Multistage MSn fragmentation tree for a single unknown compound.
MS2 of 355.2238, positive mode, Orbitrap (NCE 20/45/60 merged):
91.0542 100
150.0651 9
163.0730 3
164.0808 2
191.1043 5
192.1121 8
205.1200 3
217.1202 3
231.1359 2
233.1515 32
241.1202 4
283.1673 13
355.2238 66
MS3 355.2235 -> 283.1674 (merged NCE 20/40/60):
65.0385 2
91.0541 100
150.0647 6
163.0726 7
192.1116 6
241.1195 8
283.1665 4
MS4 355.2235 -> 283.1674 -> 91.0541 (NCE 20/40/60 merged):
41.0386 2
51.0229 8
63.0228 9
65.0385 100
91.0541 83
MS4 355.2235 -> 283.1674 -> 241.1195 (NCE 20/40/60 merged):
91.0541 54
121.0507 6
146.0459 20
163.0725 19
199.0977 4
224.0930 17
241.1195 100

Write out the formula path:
C19H27N6O+ -(C4H8O)-> C15H19N6+ -(C8H12N6)-> C7H7+
C19H27N6O+ -(C4H8O)-> C15H19N6+ -(C3H6)-> C12H13N6+
- What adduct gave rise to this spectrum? [M+H]+
- Molecular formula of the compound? C19H26N6O
- Annotated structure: CCCn1cnc2c(NCc3ccccc3)nc(NC(CC)CO)nc21
- Annotated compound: Ca2+ channel agonist 1
